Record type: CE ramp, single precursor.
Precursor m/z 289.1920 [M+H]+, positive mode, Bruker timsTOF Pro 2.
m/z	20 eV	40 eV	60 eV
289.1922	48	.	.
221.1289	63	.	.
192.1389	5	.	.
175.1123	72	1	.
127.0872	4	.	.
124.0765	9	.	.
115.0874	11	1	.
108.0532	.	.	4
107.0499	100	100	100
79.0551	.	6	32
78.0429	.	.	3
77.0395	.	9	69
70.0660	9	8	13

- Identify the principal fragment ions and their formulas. 221.1289 C12H17N2O2+; 175.1123 C12H15O+; 115.0874 C5H11N2O+; 107.0499 C7H7O+; 79.0551 C6H7+; 77.0395 C6H5+; 70.0660 C4H8N+
- Write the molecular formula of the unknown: C17H24N2O2
- Proposed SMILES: O=C(NCc1ccccc1OC1CCCC1)C1CCCN1
